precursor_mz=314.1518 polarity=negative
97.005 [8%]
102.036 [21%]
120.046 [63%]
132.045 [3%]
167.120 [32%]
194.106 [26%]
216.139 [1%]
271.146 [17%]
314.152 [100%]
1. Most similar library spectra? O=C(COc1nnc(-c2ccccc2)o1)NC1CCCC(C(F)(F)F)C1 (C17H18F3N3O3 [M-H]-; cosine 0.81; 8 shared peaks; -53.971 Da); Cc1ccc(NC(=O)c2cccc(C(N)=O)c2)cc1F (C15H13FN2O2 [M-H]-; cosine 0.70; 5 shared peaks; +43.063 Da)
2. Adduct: [M-H]-
3. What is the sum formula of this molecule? C17H21N3O3
4. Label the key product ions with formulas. 97.005 C3HN2O2-
5. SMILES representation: O=C(COc1nnc(-c2ccccc2)o1)NC1CCCCCC1
6. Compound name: N-cycloheptyl-2-[(5-phenyl-1,3,4-oxadiazol-2-yl)oxy]acetamide
7. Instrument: Bruker timsTOF Pro 2
8. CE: 20/40/60 eV combined
9. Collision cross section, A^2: 184.3
